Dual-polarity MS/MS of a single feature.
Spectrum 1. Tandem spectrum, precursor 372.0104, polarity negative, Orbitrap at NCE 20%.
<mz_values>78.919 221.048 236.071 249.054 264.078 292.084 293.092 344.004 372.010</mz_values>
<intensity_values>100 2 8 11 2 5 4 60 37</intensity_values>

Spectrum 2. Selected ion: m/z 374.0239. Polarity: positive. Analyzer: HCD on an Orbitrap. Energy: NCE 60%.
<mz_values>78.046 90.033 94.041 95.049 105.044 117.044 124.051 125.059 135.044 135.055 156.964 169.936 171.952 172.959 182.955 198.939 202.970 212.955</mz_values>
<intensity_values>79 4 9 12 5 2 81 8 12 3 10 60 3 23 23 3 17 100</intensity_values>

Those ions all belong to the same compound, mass 373.0177 from 372.0104 as [M-H]-, 373.0166 from 374.0239 as [M+H]+.
{"formula": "C15H12BrN5O2", "fragments": "from the [M-H]- precursor, 293.092 C15H11N5O2-, 292.084 C15H10N5O2-, 78.919 Br-", "smiles": "COc1ccc(Br)c(C(=O)Nc2cccc(-c3nn[nH]n3)c2)c1"}
